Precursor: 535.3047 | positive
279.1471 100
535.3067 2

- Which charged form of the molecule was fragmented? [2M+Na]+
- Anyone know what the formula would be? C16H20N2O
- Instrument: Bruker timsTOF Pro 2
- Collision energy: 20 eV
- CCS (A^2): 242.3
